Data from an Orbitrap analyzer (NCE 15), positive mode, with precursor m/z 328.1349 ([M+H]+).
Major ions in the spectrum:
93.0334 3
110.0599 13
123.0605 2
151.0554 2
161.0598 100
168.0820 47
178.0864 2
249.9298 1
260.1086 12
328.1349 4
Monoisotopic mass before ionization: 327.1271. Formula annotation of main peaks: 260.1086 C15H15FNO2+; 168.0820 C9H11FNO+; 161.0598 C10H9O2+; 110.0599 C6H8NO+; 93.0334 C6H5O+. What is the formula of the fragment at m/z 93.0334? C6H5O+. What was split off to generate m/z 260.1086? C4H4O. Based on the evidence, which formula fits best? C19H18FNO3. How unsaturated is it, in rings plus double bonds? 11. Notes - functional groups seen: amide; benzene ring; furan; aryl fluoride. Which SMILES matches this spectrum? O=C(CCc1ccccc1F)NCC(c1ccco1)c1ccco1.
